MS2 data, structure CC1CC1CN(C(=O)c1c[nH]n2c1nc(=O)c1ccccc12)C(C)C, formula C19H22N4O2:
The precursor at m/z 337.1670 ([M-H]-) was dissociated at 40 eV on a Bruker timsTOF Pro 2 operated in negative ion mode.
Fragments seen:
  (183.043,593)
  (184.051,718) <C10H6N3O->
  (210.031,924) <C11H4N3O2->
  (211.041,75)
  (239.055,118) <C12H7N4O2->
  (279.088,187) <C15H11N4O2->
  (295.121,763) <C16H15N4O2->
  (337.168,999) <C19H21N4O2->
